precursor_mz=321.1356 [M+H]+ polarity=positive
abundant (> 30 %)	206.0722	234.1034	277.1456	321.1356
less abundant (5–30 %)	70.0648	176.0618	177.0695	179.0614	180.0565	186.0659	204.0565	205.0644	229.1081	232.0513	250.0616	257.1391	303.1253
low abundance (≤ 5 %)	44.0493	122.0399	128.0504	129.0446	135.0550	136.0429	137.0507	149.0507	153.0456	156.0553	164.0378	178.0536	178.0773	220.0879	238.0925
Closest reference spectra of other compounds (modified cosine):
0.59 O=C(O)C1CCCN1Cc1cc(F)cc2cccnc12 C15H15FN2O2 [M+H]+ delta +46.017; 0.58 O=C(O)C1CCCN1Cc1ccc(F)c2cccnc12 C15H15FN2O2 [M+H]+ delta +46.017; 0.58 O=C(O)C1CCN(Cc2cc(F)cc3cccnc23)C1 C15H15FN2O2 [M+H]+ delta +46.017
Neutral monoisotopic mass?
320.1285
Formulas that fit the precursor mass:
C15H17FN4O3 (-0.5 ppm), C15H25FO2S2 (+1.0 ppm), C17H21ClN2O2 (-2.6 ppm), C10H21ClN8S (-4.7 ppm); 25 CHNOPSFCl formulas within 5 ppm
Neutral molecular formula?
C15H17FN4O3
Best-matching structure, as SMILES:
CCn1cc(C(=O)O)c(=O)c2cc(F)c(N3CCNCC3)nc21
Library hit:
enoxacin
Which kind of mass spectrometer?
Orbitrap ID-X, MSn scans merged into one pseudo-MS2
Energy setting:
stepped or merged NCE 20/40/45/60
